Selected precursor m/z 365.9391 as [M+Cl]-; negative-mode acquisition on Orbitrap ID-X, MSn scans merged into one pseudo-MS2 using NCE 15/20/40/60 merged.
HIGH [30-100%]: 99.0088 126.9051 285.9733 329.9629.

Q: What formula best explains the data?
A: C11H10INO3
Q: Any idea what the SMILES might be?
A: c1(I)ccc(N2CC(C(=O)O)CC2=O)cc1
